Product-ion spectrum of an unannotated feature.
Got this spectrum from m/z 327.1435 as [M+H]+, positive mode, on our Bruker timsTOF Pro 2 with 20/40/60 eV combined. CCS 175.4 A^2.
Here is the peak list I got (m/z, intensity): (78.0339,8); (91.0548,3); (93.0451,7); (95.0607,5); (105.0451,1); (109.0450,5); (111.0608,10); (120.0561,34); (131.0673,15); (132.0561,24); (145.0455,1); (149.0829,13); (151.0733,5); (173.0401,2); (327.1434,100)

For [M+H]+ the neutral molecule weighs 327.1435 - 1.0073 = 326.1362.
formula_candidates=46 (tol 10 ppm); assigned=C15H17F3N4O; error=+2.4 ppm; rdbe=8
Subformula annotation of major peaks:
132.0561 C7H6N3+, loss of C8H12F3NO
131.0673 C7H9F2+, loss of C8H9FN4O
120.0561 C6H6N3+, loss of C9H12F3NO
111.0608 C7H8F+, loss of C8H10F2N4O
78.0339 C5H4N+, loss of C10H14F3N3O
Result: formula C15H17F3N4O, SMILES O=C(NCc1nnc2ccccn12)C1CCCC(C(F)(F)F)C1
